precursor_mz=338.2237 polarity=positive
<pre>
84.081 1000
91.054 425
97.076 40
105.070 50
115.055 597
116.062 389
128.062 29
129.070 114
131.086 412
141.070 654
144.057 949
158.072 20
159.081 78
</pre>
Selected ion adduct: [M+H]+
Theoretical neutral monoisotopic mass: 337.2154
Neutral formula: C21H27N3O
What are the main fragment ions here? 144.057 C8H6N3+; 141.070 C11H9+; 84.081 C5H10N+
Informative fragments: 91.054 = benzyl/tropylium, 84.081 = tetrahydropyridinium (piperidine type)
Which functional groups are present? amide, benzene ring, piperidine, pyrazole
Identify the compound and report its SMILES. Cc1cccc(C2CC2C(=O)N2CCCC(n3nc(C)cc3C)C2)c1
MS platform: Bruker timsTOF Pro 2
CE: 60 eV
CCS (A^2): 185.4
